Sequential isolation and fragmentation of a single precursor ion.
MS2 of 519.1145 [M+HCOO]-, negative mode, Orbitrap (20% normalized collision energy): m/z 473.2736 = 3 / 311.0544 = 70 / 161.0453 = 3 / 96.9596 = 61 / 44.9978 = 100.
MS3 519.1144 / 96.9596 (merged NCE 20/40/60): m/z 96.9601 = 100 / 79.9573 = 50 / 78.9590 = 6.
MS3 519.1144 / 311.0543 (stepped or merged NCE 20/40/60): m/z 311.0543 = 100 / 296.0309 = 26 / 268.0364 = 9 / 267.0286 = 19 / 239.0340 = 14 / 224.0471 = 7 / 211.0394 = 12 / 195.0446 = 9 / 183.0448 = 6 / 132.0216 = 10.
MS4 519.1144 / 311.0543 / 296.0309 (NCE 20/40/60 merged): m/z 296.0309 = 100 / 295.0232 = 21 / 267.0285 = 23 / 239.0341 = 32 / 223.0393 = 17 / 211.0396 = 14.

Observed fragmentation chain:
C24H23O13-, minus C7H12O7 gives C17H11O6-, minus CH3 gives C16H8O6-
1. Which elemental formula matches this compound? C23H22O11
2. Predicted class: Phenylpropanoids and polyketides > Isoflavonoids > Isoflavonoid O-glycosides
3. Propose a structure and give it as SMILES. c1cc(-c2coc3cc4c(c(OC)c3c2=O)OCO4)ccc1OC1OC(CO)C(O)C(O)C1O
4. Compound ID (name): 5-Methoxy-4'-(beta-D-glucopyranosyloxy)-6,7-(methylenedioxy)isoflavone
5. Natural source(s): Iris pseudopumila
